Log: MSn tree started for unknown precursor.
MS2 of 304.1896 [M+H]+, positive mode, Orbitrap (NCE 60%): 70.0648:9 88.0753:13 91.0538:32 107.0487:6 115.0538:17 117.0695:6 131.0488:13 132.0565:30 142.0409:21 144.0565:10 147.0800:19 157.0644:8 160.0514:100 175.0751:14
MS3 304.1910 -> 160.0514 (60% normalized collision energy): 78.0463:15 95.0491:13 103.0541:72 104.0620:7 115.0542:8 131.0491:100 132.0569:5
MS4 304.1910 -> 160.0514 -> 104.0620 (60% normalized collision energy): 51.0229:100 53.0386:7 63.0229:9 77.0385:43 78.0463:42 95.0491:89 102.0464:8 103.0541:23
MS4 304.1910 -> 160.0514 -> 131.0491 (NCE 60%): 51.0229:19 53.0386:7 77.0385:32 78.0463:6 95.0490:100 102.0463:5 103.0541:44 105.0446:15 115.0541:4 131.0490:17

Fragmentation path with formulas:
C18H26NO3+ -(C8H18NO)-> C10H8O2+ -(C2O2)-> C8H8+
C18H26NO3+ -(C8H18NO)-> C10H8O2+ -(CHO)-> C9H7O+
formula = C18H25NO3
smiles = COc1ccc(C2CC2C(=O)N2CCC(C)OC(C)C2)cc1
